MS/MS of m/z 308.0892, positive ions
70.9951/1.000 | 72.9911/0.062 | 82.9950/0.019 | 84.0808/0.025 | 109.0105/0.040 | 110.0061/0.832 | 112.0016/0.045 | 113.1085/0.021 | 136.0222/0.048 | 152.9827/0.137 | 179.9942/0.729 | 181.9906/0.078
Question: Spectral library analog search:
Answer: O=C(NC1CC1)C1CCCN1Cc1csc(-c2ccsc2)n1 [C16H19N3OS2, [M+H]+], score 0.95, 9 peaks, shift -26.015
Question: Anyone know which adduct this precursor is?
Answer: [M+H]+
Question: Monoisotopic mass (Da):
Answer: 307.0813
Question: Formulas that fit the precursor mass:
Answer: C16H12F3NO2 (-0.3 ppm), C14H17N3OS2 (+2.0 ppm), C13H14ClN5O2 (-5.5 ppm), C16H15F2NOS (-7.5 ppm); 57 CHNOPSFCl formulas within 10 ppm
Question: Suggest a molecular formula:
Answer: C14H17N3OS2
Question: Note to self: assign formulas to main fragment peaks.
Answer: 179.9942 C8H6NS2+; 136.0222 C7H6NS+; 110.0061 C5H4NS+
Question: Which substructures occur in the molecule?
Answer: lactam, tertiary amine, thiophene, thiazole
Question: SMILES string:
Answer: c1(CN2CCCNC(=O)C2C)csc(-c2ccsc2)n1
Question: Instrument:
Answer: Bruker timsTOF Pro 2
Question: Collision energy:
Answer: 60 eV
Question: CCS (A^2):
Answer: 165.2
